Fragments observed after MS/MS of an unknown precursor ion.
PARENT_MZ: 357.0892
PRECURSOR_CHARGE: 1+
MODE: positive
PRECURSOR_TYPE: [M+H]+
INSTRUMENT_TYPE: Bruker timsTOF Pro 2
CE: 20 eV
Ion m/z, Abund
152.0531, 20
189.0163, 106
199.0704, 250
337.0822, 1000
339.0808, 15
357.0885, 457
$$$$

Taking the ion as [M+H]+, the neutral mass is 357.0892 - 1.0073 = 356.0819 Da.
Elemental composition C16H15F3N2O2S (+3.6 ppm, RDBE 9), picked from 130 formulas within 10 ppm.
Fragment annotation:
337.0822 C16H15F2N2O2S+, loss of hydrogen fluoride (FH)
189.0163 C8H4F3O2+, loss of C8H12N2S
Fragmentation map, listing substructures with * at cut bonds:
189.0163 *C(=O)c1c(F)cccc1OC(F)F
Output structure O=C(c1c(F)cccc1OC(F)F)N1CCC(c2nccs2)CC1, formula C16H15F3N2O2S.
